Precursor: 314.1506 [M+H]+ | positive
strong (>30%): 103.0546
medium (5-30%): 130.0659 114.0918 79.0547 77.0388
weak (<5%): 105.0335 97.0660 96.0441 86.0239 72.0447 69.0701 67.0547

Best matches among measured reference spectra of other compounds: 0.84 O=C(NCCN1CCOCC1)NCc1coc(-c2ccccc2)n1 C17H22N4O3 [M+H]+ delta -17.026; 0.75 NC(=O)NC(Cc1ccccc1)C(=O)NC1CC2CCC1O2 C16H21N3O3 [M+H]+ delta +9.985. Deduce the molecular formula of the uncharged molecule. C17H19N3O3. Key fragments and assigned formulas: 130.0659 C9H8N+; 114.0918 C6H12NO+; 79.0547 C6H7+; 77.0388 C6H5+; 67.0547 C5H7+. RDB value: 10. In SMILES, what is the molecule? O=C(NCc1coc(-c2ccccc2)n1)N1C2CCC1COC2. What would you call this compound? N-[(2-phenyl-1,3-oxazol-4-yl)methyl]-3-oxa-8-azabicyclo[3.2.1]octane-8-carboxamide. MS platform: Bruker timsTOF Pro 2. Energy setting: 60 eV. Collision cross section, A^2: 175.2.
